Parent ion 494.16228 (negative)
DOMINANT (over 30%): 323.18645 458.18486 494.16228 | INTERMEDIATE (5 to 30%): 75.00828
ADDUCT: [M+Cl]-
FORMULA: C22H29N5O4S
SMILES: CCNC(=O)Nc1ccc(-c2nc(N3CCOCC3C)c3c(n2)C(C)(C)S(=O)(=O)C3)cc1
INSTRUMENT: Orbitrap ID-X, MSn scans merged into one pseudo-MS2
COLLISION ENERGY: merged NCE 15/20/40/60
